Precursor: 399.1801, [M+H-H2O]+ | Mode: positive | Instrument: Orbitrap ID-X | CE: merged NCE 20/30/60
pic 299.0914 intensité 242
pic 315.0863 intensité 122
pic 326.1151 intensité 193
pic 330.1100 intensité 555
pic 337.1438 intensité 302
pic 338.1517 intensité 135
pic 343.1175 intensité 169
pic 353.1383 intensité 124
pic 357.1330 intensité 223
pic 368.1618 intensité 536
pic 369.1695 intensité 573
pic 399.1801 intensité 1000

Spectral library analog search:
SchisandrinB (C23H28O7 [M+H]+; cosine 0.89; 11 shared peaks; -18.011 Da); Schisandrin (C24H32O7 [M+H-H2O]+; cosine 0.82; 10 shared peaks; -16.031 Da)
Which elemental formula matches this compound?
C23H28O7
Q: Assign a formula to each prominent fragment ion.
369.1695 C22H25O5+; 368.1618 C22H24O5+; 357.1330 C20H21O6+; 343.1175 C19H19O6+; 337.1438 C21H21O4+; 330.1100 C18H18O6+; 326.1151 C19H18O5+; 299.0914 C17H15O5+
Predicted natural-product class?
Shikimates and Phenylpropanoids / Lignans
Proposed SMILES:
c12cc(OC)c(OC)c(OC)c1-c1c(cc3c(c1OC)OCO3)CC(C)C(C)C2O
Identity:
Gomisin O
